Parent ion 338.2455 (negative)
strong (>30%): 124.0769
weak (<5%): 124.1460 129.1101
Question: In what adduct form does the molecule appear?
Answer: [M-H]-
Question: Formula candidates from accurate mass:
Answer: C18H33N3O3 (+1.7 ppm), C16H35F2N3S (+2.4 ppm), C18H33F4N (-6.3 ppm), C13H31F2N7O (-9.0 ppm), C14H29N9O (+9.6 ppm); 13 CHNOPSFCl formulas within 10 ppm
Question: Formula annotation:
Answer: C18H33N3O3
Question: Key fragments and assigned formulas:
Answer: 124.0769 C7H10NO-
Question: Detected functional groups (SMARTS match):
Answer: amide; urea; morpholine
Question: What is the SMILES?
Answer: CCCC1CN(C(=O)NC2CCCC(C(=O)NC(C)C)C2)CCO1
Question: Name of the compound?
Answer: N-{3-[(propan-2-yl)carbamoyl]cyclohexyl}-2-propylmorpholine-4-carboxamide
Question: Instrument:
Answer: Bruker timsTOF Pro 2
Question: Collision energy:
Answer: 60 eV
Question: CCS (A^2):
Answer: 185.8
